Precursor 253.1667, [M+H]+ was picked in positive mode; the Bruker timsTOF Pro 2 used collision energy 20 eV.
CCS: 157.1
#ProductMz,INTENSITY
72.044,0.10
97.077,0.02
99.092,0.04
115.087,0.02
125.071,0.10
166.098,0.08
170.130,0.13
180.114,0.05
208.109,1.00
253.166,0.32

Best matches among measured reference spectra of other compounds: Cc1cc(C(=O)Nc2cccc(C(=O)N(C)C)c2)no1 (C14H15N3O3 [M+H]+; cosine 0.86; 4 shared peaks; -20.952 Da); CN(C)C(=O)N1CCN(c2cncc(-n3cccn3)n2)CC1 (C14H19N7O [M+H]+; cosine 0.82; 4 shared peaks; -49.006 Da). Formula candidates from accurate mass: C9H21FN4O3 (-1.4 ppm), C12H20N4O2 (+3.2 ppm), C11H25ClN2O2 (-4.1 ppm); 6 CHNOPSFCl formulas within 10 ppm. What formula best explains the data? C12H20N4O2. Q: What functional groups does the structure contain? tertiary amine; urea; piperazine. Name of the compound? N,N-dimethyl-4-[(5-methyl-1,2-oxazol-3-yl)methyl]piperazine-1-carboxamide. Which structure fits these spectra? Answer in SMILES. Cc1cc(CN2CCN(C(=O)N(C)C)CC2)no1.
